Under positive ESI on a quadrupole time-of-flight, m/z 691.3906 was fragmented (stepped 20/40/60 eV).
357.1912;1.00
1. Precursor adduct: [2M+Na]+
2. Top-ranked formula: C17H26N4O3
